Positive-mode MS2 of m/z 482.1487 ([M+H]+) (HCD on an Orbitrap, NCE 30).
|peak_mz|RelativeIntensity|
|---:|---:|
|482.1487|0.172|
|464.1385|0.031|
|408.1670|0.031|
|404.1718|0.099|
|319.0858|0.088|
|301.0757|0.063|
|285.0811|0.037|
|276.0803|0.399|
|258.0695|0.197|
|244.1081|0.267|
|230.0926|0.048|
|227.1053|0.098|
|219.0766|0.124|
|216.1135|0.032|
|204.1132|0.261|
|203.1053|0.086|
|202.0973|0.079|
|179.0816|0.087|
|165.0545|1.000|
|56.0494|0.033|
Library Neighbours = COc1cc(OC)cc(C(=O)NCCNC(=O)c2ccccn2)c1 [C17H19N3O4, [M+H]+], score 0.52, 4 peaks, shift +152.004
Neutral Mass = 481.1420
Formula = C23H23N5O5S
Precursor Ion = C23H24N5O5S+
Groups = amide, methoxy, thioether, benzene ring, pyrazole
Smiles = COc1ccc(-c2nnc(SCC(=O)Nc3c(C)n(C)n(-c4ccccc4)c3=O)o2)cc1OC
